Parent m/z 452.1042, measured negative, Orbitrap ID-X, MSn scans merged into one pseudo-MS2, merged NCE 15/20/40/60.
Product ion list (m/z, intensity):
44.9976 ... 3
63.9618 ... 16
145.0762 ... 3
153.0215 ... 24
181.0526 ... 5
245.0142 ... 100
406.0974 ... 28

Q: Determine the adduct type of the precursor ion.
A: [M+HCOO]-
Q: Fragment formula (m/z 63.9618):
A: O2S-
Q: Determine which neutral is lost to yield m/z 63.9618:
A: C20H23ClN3O3
Q: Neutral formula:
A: C19H22ClN3O3S
Q: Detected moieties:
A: aniline nitrogen, sulfonamide, urea, benzene ring, aryl chloride
Q: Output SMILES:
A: O=C(NCCCc1ccccc1)Nc1ccc(Cl)c(N2CCCS2(=O)=O)c1
